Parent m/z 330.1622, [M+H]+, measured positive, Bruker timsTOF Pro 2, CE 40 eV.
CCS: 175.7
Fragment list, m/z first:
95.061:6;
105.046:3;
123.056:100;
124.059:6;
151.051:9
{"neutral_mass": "329.1540", "precursor_ion": "C18H21FN3O2+", "fragments": "151.051 C7H7N2O2+", "formula": "C18H20FN3O2", "rdbe": "10", "groups": "amide; benzene ring; aryl fluoride", "smiles": "Cc1ccc(=O)n(CC(=O)N(c2ccc(F)cc2)C2CCCC2)n1", "name": "N-cyclopentyl-N-(4-fluorophenyl)-2-(3-methyl-6-oxo-1,6-dihydropyridazin-1-yl)acetamide"}
